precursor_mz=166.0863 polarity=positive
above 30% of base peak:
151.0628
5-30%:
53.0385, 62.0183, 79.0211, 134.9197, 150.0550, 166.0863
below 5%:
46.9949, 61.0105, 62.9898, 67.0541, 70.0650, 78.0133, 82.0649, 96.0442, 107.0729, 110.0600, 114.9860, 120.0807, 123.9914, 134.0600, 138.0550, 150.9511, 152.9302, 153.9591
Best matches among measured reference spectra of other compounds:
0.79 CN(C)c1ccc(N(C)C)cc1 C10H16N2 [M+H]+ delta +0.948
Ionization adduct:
[M+H-H2O]+
Neutral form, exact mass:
183.0895
Composition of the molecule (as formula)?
C9H13NO3
Assign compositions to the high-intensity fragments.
151.0628 C8H9NO2+; 150.0550 C8H8NO2+; 53.0385 C4H5+
Putative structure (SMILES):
O=C(O)C1(C(=O)NC2CC2)CCC1
Proper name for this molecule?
1-(cyclopropylcarbamoyl)cyclobutane-1-carboxylic acid
Which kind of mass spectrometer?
Orbitrap ID-X
CE:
NCE 30
